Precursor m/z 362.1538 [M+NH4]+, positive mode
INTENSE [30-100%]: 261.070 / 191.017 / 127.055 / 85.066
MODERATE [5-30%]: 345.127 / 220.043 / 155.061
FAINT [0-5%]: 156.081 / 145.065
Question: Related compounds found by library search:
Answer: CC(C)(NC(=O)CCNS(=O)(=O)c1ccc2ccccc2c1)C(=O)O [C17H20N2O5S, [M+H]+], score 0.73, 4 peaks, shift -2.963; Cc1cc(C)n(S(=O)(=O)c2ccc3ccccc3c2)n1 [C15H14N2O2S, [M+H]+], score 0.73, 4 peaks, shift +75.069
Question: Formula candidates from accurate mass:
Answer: C18H20N2O3S (+1.5 ppm), C16H22FO5P (+3.2 ppm), C23H17FO2 (-3.7 ppm), C12H21N6O2PS (+4.5 ppm), C14H16N8OS (+9.3 ppm); 82 CHNOPSFCl formulas within 10 ppm
Question: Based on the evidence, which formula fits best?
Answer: C18H20N2O3S
Question: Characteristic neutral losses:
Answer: H3N (ammonia from the adduct) to 345.127
Question: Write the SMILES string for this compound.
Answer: N#CCCN(C1CCOCC1)S(=O)(=O)c1ccc2ccccc2c1
Question: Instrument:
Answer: Bruker timsTOF Pro 2
Question: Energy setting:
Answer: 20/40/60 eV combined
Question: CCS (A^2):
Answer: 186.8
